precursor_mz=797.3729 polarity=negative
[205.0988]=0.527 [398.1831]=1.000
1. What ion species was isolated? [2M-H]-
2. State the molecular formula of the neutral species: C20H25N5O4
3. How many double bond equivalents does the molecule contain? 11
4. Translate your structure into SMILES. O=C(Nc1cnn(CC2CCCO2)c1)N1CCN(C(=O)c2ccc(O)cc2)CC1
5. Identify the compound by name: 4-(4-hydroxybenzoyl)-N-{1-[(oxolan-2-yl)methyl]-1H-pyrazol-4-yl}piperazine-1-carboxamide
6. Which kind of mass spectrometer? Bruker timsTOF Pro 2
7. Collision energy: stepped 20/40/60 eV
8. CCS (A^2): 287.1
